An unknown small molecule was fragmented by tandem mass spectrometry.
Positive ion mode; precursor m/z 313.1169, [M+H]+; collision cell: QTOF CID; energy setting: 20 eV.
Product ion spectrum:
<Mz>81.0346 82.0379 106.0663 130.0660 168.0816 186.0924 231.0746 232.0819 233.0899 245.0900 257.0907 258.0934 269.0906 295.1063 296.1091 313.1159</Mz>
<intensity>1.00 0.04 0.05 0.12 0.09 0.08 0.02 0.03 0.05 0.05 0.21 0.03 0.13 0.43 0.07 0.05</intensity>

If [M+H]+ is correct, the neutral compound is 313.1169 - 1.0073 = 312.1096 Da.
Of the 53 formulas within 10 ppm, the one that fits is C15H15F3N2O2 (+3.4 ppm, RDBE 8).
Top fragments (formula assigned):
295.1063 C15H14F3N2O+, loss of water (H2O)
245.0900 C11H12F3N2O+, loss of C4H4O
233.0899 C10H12F3N2O+, loss of C5H4O
Identification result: 2-{[(furan-2-yl)methyl](phenyl)amino}-N-(2,2,2-trifluoroethyl)acetamide (C15H15F3N2O2) with SMILES C(=O)(CN(Cc1ccco1)c1ccccc1)NCC(F)(F)F.
